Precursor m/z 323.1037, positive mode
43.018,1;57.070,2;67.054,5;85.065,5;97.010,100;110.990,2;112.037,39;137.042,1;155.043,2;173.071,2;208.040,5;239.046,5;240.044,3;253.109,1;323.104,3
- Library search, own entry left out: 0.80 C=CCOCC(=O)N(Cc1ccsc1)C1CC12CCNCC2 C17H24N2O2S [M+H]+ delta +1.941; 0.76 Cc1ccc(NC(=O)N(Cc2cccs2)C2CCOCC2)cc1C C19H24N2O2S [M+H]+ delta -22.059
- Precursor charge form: [M+H]+
- What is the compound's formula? C13H17F3N2O2S
- Key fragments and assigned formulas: 239.046 C8H10F3N2OS+, 112.037 C3H5F3N+, 97.010 C5H5S+, 85.065 C5H9O+, 67.054 C5H7+
- Diagnostic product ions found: 57.070 = butyl cation
- Annotated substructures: urea; thiophene; trifluoromethyl
- Tentative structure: O=C(NC1CCOCC1)N(Cc1ccsc1)CC(F)(F)F
- MS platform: Orbitrap ID-X
- Energy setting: 30% (normalized)
